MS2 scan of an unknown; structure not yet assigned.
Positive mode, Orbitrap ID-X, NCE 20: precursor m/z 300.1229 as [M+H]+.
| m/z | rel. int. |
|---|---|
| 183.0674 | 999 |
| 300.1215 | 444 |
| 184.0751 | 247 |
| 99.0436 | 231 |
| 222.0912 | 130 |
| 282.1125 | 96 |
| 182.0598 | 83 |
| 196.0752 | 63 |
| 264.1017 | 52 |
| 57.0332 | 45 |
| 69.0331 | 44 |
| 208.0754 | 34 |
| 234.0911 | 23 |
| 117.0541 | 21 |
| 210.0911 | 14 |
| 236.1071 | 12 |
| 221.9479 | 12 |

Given [M+H]+, one obtains M = 300.1229 - 1.0073 = 299.1156 Da.
With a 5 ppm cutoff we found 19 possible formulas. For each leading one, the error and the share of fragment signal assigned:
C17H17NO4 -0.4 ppm, 96%
C9H21N3O6S +1.7 ppm, 94%
C11H18N5O3P +3.0 ppm, 91%
Fragment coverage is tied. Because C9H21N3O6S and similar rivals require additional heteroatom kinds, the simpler C17H17NO4 is chosen (-0.4 ppm; RDBE 10).
Key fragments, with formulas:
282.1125 C17H16NO3+, loss of water (H2O)
264.1017 C17H14NO2+, loss of two waters (H4O2)
222.0912 C15H12NO+, loss of C2H6O3
196.0752 C13H10NO+, loss of C4H8O3
184.0751 C12H10NO+, loss of C5H8O3
183.0674 C12H9NO+, loss of C5H9O3
182.0598 C12H8NO+, loss of C5H10O3
99.0436 C5H7O2+, loss of C12H11NO2
57.0332 C3H5O+, loss of C14H13NO3
Fragment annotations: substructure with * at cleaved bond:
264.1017 *C1COCC(N2c3ccccc3Oc3ccccc32)C1*
196.0752 *C(*)N1c2ccccc2Oc2ccccc21
184.0751 *N1c2ccccc2Oc2ccccc21
183.0674 *N1c2ccccc2Oc2ccccc21
Final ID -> OC1COCC(N2c3ccccc3Oc3ccccc32)C1O | C17H17NO4
